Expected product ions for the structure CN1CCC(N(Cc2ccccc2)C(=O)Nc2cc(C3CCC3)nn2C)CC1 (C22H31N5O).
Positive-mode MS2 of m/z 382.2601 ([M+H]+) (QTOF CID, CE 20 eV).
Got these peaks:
strong (>30%): 178.0982 [C9H12N3O+] 205.1705 [C13H21N2+]
medium (5-30%): 98.0975 [C6H12N+] 382.2618 [C22H32N5O+]
weak (<5%): 231.1501 [C14H19N2O+]
CCS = 203.4
